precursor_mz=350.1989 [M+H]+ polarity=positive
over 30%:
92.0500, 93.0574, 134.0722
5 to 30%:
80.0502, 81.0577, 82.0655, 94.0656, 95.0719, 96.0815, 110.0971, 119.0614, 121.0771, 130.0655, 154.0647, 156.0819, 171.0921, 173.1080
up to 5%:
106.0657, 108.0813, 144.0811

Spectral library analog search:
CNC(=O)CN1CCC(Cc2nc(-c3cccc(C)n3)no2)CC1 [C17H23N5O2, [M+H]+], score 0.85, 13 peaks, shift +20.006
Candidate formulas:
C14H28ClF4N3 (+2.4 ppm), C20H23N5O (+3.9 ppm), C17H29F2NO2S (+8.4 ppm); 27 CHNOPSFCl formulas within 10 ppm
State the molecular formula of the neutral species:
C20H23N5O
Major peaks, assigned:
134.0722 C7H8N3+, 93.0574 C6H7N+, 92.0500 C6H6N+
Structure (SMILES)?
Cc1cccc(-c2noc(CC3CCN(Cc4ccccn4)CC3)n2)n1
Which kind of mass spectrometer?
Bruker timsTOF Pro 2
CE:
60 eV
CCS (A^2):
179.1
